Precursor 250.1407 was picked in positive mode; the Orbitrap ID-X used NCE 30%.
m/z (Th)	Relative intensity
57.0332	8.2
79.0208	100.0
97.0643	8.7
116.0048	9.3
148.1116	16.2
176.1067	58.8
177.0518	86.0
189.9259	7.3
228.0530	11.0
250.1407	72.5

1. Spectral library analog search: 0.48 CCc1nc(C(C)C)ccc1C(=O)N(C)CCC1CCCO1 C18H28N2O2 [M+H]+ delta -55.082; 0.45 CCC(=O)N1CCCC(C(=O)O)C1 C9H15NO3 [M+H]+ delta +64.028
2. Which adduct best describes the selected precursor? [M+Na]+
3. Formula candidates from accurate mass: C12H21NO3 (-2.9 ppm)
4. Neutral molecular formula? C12H21NO3
5. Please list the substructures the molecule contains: carboxylic acid; amide
6. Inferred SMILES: CC(C)(C)NC(=O)CC1(C(=O)O)CCCC1
